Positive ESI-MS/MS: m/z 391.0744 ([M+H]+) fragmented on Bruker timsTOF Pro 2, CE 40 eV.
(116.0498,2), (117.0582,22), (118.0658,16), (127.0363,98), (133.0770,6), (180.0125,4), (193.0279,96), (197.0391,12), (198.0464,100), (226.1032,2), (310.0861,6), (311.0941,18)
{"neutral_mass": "390.0661", "candidate_formulas": "C16H14F4N2O3S (+2.6 ppm), C11H9F3N8O5 (+6.0 ppm), C15H14ClF3N4O3 (-9.0 ppm); 210 CHNOPSFCl formulas within 10 ppm", "formula": "C16H14F4N2O3S", "fragments": "311.0941 C16H13F4NO+", "groups": "aniline nitrogen, sulfonamide, benzene ring, trifluoromethyl, aryl fluoride", "smiles": "NS(=O)(=O)c1ccc2c(c1)N(Cc1c(F)cccc1OC(F)(F)F)CC2"}
